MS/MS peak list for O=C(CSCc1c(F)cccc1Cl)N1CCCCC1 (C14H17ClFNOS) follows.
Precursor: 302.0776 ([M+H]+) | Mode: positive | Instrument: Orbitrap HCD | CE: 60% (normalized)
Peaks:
strong (>30%): 86.096 143.005
medium (5-30%): 62.018
weak (<5%): 46.995 69.069
